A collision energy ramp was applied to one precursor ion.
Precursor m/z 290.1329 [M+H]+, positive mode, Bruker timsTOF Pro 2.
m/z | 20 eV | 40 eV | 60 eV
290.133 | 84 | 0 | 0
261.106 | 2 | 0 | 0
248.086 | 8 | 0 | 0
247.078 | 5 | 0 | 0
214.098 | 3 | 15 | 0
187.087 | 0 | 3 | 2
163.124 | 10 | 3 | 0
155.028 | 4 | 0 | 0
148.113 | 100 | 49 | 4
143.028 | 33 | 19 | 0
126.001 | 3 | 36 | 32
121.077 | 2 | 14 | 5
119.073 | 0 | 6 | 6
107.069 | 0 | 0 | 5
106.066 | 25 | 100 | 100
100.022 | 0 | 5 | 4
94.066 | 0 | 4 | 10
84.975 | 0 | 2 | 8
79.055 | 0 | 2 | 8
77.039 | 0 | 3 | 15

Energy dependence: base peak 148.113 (C10H14N+) at low CE -> 106.066 (C7H8N+) at high CE.
Q: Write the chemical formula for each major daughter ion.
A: 148.113 C10H14N+, 143.028 C5H7N2OS+, 126.001 C5H4NOS+, 121.077 C7H9N2+, 106.066 C7H8N+, 77.039 C6H5+
Q: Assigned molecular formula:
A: C15H19N3OS
Q: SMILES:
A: CCCNc1ccc(CNC(=O)c2csnc2C)cc1
